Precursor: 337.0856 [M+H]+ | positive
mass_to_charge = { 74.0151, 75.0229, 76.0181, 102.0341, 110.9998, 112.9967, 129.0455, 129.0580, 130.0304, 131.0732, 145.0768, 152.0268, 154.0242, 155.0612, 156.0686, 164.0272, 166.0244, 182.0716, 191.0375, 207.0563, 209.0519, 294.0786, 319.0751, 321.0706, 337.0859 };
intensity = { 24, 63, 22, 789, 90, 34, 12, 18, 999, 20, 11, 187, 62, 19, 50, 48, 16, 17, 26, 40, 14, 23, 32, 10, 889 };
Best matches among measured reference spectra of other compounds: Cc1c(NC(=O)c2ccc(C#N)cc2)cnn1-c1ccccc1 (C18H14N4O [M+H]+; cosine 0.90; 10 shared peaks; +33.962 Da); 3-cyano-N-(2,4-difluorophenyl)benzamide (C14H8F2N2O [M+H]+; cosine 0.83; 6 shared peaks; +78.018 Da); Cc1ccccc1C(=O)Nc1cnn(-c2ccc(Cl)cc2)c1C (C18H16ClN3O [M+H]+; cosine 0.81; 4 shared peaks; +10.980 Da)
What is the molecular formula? C18H13ClN4O
What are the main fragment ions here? 130.0304 C8H4NO+, 110.9998 C6H4Cl+, 102.0341 C7H4N+
Candidate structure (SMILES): Cc1c(NC(=O)c2cccc(C#N)c2)cnn1-c1ccc(Cl)cc1
Which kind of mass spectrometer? Bruker timsTOF Pro 2
Collision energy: stepped 20/40/60 eV
CCS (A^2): 189.6
